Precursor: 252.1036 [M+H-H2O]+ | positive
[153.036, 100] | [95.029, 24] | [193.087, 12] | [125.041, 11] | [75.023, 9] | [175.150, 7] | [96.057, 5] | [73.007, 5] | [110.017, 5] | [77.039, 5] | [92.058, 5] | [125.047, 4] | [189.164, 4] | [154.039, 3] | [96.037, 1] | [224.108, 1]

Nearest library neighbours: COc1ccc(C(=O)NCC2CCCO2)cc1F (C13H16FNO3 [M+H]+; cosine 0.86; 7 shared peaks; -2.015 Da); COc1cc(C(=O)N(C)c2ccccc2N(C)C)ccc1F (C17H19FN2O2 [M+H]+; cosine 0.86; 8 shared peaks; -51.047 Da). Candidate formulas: C13H16FNO4 (+2.1 ppm), C8H20ClN5OS (-3.0 ppm), C9H21ClN3O2P (+3.3 ppm), C13H19NO3S (-6.2 ppm), C16H15NO3 (+6.3 ppm); 19 CHNOPSFCl formulas within 10 ppm. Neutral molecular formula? C13H16FNO4. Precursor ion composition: C13H15FNO3+. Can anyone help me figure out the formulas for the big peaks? 153.036 C8H6FO2+; 125.041 C7H6FO+; 95.029 C6H4F+; 75.023 C6H3+; 73.007 C6H+. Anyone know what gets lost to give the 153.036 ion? C5H9NO. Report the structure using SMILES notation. COc1cc(C(=O)NCC(C)(C)C(=O)O)ccc1F. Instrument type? Bruker timsTOF Pro 2. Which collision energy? 20/40/60 eV combined. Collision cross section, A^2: 162.4.
